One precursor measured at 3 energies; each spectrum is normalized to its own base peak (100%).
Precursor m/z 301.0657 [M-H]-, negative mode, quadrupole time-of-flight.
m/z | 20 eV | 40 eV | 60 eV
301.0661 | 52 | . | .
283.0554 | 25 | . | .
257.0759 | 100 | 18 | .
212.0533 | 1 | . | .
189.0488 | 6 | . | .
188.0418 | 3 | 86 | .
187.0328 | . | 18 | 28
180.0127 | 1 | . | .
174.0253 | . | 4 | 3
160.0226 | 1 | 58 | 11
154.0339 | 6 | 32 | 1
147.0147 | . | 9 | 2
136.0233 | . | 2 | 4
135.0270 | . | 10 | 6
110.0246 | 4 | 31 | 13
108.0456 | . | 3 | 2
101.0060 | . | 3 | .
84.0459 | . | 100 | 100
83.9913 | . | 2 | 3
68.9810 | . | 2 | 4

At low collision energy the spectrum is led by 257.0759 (C14H13N2OS-); at high energy, 84.0459 (C4H6NO-) takes over.
Formula	C15H14N2O3S
Smiles	O=C(O)C1CC1C(=O)NCc1csc(-c2ccccc2)n1
Name	2-{[(2-phenyl-1,3-thiazol-4-yl)methyl]carbamoyl}cyclopropane-1-carboxylic acid
